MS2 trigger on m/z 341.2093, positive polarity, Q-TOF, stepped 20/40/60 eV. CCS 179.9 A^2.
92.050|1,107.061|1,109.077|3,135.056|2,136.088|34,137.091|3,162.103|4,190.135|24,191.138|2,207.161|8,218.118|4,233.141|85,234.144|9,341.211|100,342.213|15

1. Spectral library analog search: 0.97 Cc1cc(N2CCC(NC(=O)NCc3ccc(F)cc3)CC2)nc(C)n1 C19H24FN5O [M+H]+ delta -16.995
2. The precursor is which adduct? [M+H]+
3. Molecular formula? C18H24N6O
4. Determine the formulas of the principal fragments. 233.141 C12H17N4O+, 207.161 C11H19N4+, 190.135 C11H16N3+, 162.103 C9H12N3+, 136.088 C7H10N3+
5. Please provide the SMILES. C1CC(NC(=O)NCc2ccncc2)CCN1c1cc(CC)ncn1
6. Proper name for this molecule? 3-[1-(6-ethylpyrimidin-4-yl)piperidin-4-yl]-1-[(pyridin-4-yl)methyl]urea
